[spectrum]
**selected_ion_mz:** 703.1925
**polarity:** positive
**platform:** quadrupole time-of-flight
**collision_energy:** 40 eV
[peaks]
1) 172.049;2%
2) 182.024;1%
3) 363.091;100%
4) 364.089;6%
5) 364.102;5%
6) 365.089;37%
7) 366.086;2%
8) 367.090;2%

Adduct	[2M+Na]+
Formula	C16H21ClN2O2S
Groups	alcohol; urea; thioether; benzene ring; aryl chloride
Smiles	O=C(NCC1(O)CCSC1)NCC1(c2ccc(Cl)cc2)CC1
